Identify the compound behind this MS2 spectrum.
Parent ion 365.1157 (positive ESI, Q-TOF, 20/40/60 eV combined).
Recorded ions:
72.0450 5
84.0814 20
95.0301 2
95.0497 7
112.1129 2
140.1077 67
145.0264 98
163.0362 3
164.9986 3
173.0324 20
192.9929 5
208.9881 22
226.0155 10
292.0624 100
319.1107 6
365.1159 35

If [M+H]+ is correct, the neutral compound is 365.1157 - 1.0073 = 364.1084 Da.
Taking C15H19F3N2O3S from the 124 candidates at 10 ppm (+4.3 ppm error, RDBE 6).
Identify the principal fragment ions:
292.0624 C12H13F3NO2S+, loss of C3H7NO
208.9881 C7H4F3O2S+, loss of C8H16N2O
145.0264 C7H4F3+, loss of C8H16N2O3S
140.1077 C8H14NO+, loss of C7H6F3NO2S
84.0814 C5H10N+, loss of C10H10F3NO3S
Fragment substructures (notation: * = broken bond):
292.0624 *C1(NS(=O)(=O)c2ccc(C(F)(F)F)cc2)CCCC1
208.9881 *S(=O)(=O)c1ccc(C(F)(F)F)cc1
145.0264 *c1ccc(C(F)(F)F)cc1
140.1077 *C1(C(=O)NCC)CCCC1
Hence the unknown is C(=O)(NCC)C1(NS(=O)(=O)c2ccc(C(F)(F)F)cc2)CCCC1, corresponding to C15H19F3N2O3S.
